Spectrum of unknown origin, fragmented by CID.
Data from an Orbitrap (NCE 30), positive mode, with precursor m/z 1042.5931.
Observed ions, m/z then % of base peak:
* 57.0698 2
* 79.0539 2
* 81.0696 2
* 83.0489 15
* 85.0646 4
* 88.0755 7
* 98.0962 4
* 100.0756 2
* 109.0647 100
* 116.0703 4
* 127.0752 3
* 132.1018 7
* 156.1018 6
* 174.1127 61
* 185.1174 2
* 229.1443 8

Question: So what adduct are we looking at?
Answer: [M+H]+
Question: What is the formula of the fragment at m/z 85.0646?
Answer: C5H9O+
Question: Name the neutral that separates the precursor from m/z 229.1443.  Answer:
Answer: C41H67NO15
Question: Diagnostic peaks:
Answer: 57.0698 = butyl cation
Question: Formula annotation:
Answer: C53H87NO19
Question: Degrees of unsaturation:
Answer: 11
Question: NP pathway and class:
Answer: Polyketides / Macrolides / Tylosins
Question: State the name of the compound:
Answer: Tylvalosin
Question: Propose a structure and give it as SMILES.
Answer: CCC1OC(=O)CC(OC(C)=O)C(C)C(OC2OC(C)C(OC3CC(C)(O)C(OC(=O)CC(C)C)C(C)O3)C(N(C)C)C2O)C(CC=O)CC(C)C(=O)C=CC(C)=CC1COC1OC(C)C(O)C(OC)C1OC
